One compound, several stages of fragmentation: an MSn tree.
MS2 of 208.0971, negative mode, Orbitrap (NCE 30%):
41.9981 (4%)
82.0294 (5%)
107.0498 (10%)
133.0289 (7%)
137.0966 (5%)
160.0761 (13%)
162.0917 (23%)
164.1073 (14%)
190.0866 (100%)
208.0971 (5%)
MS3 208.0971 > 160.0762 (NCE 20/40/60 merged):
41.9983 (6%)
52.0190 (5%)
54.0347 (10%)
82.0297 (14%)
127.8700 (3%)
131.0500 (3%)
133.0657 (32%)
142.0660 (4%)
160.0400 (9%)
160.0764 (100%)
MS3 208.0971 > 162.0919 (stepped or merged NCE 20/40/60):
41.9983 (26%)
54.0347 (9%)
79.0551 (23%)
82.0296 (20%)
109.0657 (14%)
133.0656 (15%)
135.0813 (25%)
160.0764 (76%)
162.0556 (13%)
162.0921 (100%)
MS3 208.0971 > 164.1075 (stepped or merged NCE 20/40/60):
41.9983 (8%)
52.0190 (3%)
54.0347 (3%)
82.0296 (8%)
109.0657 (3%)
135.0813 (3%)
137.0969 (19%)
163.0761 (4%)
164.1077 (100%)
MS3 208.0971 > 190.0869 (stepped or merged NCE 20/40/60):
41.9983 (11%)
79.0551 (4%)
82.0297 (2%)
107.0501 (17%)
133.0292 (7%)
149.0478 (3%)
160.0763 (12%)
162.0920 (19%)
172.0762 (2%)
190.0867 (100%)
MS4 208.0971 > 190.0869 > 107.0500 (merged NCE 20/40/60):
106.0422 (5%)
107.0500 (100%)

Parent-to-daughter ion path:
C11H14NO3- -(CH4O2)-> C10H10NO-
C11H14NO3- -(CH2O2)-> C10H12NO-
C11H14NO3- -(CO2)-> C10H14NO-
C11H14NO3- -(H2O)-> C11H12NO2- -(C4H5NO)-> C7H7O-
Question: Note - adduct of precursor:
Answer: [M-H]-
Question: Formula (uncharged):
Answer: C11H15NO3
Question: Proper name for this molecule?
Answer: 6-(cyclopropylcarbamoyl)cyclohex-3-ene-1-carboxylic Acid
Question: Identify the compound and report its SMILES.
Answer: O=C(NC1CC1)C1CC=CCC1C(=O)O
